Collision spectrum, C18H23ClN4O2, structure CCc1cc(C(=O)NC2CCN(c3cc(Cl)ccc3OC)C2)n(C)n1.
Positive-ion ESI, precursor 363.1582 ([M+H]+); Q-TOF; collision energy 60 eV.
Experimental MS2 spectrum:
81.045 / 6 C4H5N2+; 82.029 / 2 C4H4NO+; 94.053 / 4 C5H6N2+; 104.050 / 7 C7H6N+; 122.048 / 5; 137.071 / 100 C7H9N2O+; 139.018 / 3; 147.068 / 2; 154.006 / 25 C7H5ClNO+; 155.013 / 12; 160.076 / 4 C10H10NO+; 167.014 / 27; 170.037 / 3 C8H9ClNO+; 180.022 / 3 C9H7ClNO+; 194.037 / 17 C10H9ClNO+
